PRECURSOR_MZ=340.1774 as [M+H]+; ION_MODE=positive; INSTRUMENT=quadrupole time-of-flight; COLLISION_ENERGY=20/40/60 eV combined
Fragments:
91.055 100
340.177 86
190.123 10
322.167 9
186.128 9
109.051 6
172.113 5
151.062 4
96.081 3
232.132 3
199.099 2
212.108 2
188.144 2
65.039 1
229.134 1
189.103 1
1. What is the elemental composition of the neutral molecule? C18H21N5O2
2. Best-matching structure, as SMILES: OC1(Cc2nc(-c3ncc[nH]3)no2)CCCN(Cc2ccccc2)C1
